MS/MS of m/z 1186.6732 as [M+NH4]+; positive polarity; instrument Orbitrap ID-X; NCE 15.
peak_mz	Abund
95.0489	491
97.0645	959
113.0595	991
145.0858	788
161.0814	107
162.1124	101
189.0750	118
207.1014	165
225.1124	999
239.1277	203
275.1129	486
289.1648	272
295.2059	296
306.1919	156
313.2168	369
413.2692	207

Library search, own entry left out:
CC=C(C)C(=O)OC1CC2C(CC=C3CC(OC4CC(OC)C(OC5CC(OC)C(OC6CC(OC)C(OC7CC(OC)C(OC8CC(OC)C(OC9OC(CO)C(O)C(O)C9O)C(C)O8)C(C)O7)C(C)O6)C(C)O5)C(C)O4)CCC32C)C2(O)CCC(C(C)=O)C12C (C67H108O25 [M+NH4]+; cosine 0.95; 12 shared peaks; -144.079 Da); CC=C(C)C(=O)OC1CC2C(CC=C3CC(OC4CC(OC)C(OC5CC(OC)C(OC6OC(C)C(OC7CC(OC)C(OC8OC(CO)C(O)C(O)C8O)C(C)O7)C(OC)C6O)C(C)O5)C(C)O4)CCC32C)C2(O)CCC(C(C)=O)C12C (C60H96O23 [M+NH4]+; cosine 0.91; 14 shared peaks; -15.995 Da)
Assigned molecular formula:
C60H96O22
MS2 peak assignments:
113.0595 C6H9O2+; 97.0645 C6H9O+; 95.0489 C6H7O+
Chemical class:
Steroids and steroid derivatives
SMILES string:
O(C(=O)C(C)=CC)C1CC2C(CC=C3CC(OC4CC(OC)C(OC5CC(OC)C(OC6CC(OC)C(OC7CC(OC)C(OC8OC(CO)C(O)C(O)C8O)C(C)O7)C(C)O6)C(C)O5)C(C)O4)CCC32C)C2(O)CCC(C(C)=O)C12C
Structure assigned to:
Hoodigoside I
Source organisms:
Hoodia gordonii
